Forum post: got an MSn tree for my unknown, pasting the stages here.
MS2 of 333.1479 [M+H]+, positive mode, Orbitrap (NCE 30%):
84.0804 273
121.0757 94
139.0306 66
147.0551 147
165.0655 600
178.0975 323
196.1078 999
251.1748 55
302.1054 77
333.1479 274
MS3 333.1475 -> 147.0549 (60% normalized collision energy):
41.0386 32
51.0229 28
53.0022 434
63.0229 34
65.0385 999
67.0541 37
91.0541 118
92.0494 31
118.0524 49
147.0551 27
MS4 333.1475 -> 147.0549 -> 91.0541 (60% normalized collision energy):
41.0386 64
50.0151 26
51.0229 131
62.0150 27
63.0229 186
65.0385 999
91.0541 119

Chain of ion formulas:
C17H22ClN4O+ -(C9H15ClN2)-> C8H7N2O+ -(CN2O)-> C7H7+
- Give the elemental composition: C17H21ClN4O
- Proposed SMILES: CN1CCCC1c1cc(C(=O)NCCc2ccc(Cl)cc2)n[nH]1
